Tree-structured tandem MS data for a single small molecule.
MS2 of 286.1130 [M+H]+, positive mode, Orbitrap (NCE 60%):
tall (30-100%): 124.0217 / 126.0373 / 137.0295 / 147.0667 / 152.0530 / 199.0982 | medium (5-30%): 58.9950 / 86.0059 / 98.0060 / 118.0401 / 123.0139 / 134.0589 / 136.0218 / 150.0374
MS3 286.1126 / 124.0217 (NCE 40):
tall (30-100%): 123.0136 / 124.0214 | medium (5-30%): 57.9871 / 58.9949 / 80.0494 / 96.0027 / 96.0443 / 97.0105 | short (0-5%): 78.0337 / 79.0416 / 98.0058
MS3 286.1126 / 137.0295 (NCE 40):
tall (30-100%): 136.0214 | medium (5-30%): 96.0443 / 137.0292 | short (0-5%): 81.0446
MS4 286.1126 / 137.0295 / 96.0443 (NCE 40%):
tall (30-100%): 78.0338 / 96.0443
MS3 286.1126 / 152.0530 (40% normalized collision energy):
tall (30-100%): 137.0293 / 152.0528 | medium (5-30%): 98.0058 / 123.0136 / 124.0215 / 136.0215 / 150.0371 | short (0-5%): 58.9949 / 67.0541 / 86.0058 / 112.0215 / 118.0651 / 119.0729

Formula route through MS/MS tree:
C14H16N5S+, minus C8H10N4 gives C6H6NS+
C14H16N5S+, minus C7H9N4 gives C7H7NS+
C14H16N5S+, minus C6H6N4 gives C8H10NS+
Question: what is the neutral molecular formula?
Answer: C14H15N5S
Question: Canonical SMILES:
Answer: c1csc(C2CCN(c3ncnc4[nH]ccc34)CC2)n1
